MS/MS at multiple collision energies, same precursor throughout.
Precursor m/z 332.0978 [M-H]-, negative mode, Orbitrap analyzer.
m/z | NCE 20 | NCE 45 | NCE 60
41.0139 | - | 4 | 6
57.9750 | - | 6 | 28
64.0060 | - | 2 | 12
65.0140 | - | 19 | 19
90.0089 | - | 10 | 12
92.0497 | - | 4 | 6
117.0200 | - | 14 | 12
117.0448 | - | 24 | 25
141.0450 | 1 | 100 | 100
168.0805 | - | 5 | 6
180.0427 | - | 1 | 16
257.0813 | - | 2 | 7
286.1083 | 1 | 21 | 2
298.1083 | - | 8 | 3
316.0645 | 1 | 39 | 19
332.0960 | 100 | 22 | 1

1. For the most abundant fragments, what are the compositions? 316.0645 C17H10N5S-, 286.1083 C17H12N5-
2. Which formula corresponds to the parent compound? C18H15N5S
3. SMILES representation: CSc1nc(Nc2ccccc2)c2cnn(-c3ccccc3)c2n1
